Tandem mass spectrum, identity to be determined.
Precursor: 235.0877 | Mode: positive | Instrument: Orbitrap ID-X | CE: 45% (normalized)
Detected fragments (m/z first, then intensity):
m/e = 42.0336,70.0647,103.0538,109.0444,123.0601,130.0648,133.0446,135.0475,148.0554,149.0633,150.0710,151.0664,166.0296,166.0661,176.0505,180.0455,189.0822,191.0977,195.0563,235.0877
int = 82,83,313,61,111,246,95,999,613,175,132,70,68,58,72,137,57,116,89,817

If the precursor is [M+H]+, then M = 235.0877 - 1.0073 = 234.0804 Da.
5 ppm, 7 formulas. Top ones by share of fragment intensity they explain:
C12H11FN2O2 -0.1 ppm, 100%
C13H15O2P -2.3 ppm, 18%
C14H15ClO -3.1 ppm, 11%
C7H12ClFN6 +3.5 ppm, 26%
C15H10N2O +4.7 ppm, 20%
Second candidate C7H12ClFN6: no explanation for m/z 191.0977. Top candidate C12H11FN2O2: C11H12FN2+.
Final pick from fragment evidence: C12H11FN2O2, at -0.1 ppm, RDBE 8.
Explaining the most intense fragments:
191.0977 C11H12FN2+, loss of carbon dioxide (CO2)
189.0822 C11H10FN2+, loss of formic acid (or H2O + CO) (CH2O2)
109.0444 C7H6F+, loss of C5H6N2O2; fluorobenzyl
Substructures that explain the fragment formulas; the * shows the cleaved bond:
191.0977 *c1ccc(-n2nc(C)cc2C)c(F)c1
189.0822 *c1ccc(-n2nc(C)cc2C)c(F)c1
Answer: C12H11FN2O2, Cc1cc(C)n(-c2ccc(C(=O)O)cc2F)n1
